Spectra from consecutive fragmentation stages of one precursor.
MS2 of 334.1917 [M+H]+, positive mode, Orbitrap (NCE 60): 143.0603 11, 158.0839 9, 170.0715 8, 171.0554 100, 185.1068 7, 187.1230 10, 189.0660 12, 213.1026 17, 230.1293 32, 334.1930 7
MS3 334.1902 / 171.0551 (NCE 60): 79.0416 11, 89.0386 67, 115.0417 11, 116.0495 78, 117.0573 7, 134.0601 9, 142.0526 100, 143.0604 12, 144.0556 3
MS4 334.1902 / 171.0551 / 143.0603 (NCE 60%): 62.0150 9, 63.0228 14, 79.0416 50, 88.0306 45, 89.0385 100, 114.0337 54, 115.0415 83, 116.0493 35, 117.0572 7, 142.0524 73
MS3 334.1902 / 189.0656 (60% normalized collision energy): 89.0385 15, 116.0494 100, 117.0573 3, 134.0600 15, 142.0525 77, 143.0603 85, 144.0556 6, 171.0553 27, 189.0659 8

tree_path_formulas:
C21H24N3O+, minus C11H17N gives C10H7N2O+, minus CO gives C9H7N2+
Question: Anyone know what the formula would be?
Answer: C21H23N3O
Question: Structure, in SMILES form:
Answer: CCCn1cc(-c2ccncc2)cc1C(=O)NC(C)c1ccccc1
Question: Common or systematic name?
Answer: N-(1-PHENYLETHYL)-1-PROPYL-4-(PYRIDIN-4-YL)-1H-PYRROLE-2-CARBOXAMIDE
